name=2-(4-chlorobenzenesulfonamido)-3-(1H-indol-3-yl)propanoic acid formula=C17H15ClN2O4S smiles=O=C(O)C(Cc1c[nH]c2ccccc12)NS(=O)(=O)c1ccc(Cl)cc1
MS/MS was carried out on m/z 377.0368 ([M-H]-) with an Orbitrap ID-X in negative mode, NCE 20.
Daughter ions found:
(174.9611, 100) [C6H4ClO2S-]
(377.0345, 26) [C17H14ClN2O4S-]
(186.0546, 9)
(189.9720, 9) [C6H5ClNO2S-]
(142.0651, 3) [C10H8N-]
